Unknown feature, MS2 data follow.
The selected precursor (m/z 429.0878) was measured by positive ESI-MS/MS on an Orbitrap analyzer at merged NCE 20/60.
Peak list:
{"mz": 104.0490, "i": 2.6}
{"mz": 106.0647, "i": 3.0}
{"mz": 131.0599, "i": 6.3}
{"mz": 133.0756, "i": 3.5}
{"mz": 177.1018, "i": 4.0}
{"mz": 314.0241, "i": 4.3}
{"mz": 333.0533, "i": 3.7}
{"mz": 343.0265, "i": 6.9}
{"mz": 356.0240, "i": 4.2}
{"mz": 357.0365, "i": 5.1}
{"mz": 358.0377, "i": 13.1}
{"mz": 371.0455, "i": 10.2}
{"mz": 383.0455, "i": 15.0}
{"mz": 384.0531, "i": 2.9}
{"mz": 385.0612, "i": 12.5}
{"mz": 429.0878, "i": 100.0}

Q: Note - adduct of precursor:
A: [M+H]+
Q: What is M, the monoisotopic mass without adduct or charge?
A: 428.0807
Q: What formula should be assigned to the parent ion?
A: C21H19Cl2N4O2+
Q: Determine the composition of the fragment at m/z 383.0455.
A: C19H13Cl2N4O+
Q: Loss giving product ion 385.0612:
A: C2H4O
Q: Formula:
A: C21H18Cl2N4O2
Q: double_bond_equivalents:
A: 14
Q: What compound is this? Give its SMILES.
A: Cn1c(=O)c(-c2nc3ccc(N4CCOCC4)cc3[nH]2)c(Cl)c2cc(Cl)ccc21
